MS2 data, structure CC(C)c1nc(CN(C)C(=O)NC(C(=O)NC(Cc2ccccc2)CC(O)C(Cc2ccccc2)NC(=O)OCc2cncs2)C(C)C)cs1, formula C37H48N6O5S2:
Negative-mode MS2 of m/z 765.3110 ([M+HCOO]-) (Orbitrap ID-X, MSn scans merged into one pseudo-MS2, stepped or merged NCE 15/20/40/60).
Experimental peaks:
strong (>30%): 41.9982 [CNO-] 141.0664 [C6H9N2O2-] 434.2066
medium (5-30%): 98.0118 169.0796 390.2168 604.2939
weak (<5%): 91.0549 [C7H7-] 101.0426 208.1081
